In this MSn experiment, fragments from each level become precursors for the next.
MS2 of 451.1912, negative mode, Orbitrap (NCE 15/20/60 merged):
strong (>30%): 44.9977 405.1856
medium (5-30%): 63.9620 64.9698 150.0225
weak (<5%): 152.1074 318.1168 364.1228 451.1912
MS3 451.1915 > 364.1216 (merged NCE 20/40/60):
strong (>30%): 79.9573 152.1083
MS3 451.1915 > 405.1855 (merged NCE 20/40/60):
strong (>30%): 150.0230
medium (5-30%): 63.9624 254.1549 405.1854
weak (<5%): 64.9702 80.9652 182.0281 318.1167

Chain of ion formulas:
C22H31N2O6S- -(CH2O2)-> C21H29N2O4S-
Adduct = [M+HCOO]-
Formula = C21H30N2O4S
Smiles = O=C(CC1CC2CCC1C2)NCc1ccccc1CS(=O)(=O)N1CCOCC1
